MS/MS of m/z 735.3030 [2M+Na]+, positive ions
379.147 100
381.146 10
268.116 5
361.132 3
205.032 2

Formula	C20H24N2O2S
Smiles	Cc1ccc(C)c(NC(=O)CN(C)C(=O)c2csc3c2CCCC3)c1
Name	N-(2,5-dimethylphenyl)-2-[N-methyl-1-(4,5,6,7-tetrahydro-1-benzothiophen-3-yl)formamido]acetamide
Instrument	Bruker timsTOF Pro 2
Collision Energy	60 eV
Ccs	270.1
